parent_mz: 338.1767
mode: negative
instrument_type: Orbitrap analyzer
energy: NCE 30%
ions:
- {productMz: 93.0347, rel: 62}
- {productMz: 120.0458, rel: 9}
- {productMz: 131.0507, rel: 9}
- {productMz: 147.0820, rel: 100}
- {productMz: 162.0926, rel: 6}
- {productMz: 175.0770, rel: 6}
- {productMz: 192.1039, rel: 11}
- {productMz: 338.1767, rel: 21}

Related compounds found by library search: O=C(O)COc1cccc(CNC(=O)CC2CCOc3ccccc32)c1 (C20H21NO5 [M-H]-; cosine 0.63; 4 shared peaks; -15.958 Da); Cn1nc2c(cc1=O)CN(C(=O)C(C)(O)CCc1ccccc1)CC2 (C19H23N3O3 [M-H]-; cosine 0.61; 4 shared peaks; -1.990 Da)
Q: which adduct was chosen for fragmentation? [M-H]-
Which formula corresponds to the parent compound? C21H25NO3
Annotated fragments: 192.1039 C11H14NO2-; 147.0820 C10H11O-; 131.0507 C9H7O-; 120.0458 C7H6NO-; 93.0347 C6H5O-
Structure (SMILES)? O=C(NC1CCCOc2ccccc21)C(C)(O)CCc1ccccc1
